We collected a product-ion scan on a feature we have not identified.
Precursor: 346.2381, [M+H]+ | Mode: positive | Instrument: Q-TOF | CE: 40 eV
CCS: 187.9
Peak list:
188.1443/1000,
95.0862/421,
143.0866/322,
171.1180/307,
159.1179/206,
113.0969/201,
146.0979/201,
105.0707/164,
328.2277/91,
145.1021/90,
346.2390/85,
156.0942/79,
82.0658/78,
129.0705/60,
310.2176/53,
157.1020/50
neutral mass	345.2304
precursor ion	C21H32NO3+
fragments	188.1443 C13H18N+; 171.1180 C13H15+; 159.1179 C12H15+; 146.0979 C10H12N+; 143.0866 C11H11+; 113.0969 C7H13O+; 105.0707 C8H9+; 95.0862 C7H11+
formula	C21H31NO3
rdbe	7
groups	amide, alcohol, benzene ring, piperidine
smiles	CCC1OCCCC1C(=O)N1CCC(O)(Cc2cccc(C)c2)CC1
